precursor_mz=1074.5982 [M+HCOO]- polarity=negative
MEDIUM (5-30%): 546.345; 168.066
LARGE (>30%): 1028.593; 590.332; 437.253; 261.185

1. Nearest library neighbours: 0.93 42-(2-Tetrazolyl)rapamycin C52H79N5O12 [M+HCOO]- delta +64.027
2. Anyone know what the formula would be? C56H87NO16
3. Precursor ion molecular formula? C57H88NO18-
4. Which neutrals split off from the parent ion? CH2O2 (formic acid from the adduct) to 1028.593
5. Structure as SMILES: COC1CC2CCC(C)C(O)(O2)C(=O)C(=O)N2CCCCC2C(=O)OC(C(C)CC2CCC(OC(=O)C(C)(CO)CO)C(OC)C2)CC(=O)C(C)C=C(C)C(O)C(OC)C(=O)C(C)CC(C)C=CC=CC=C1C
6. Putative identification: Temsirolimus
7. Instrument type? Orbitrap ID-X
8. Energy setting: 20% (normalized)
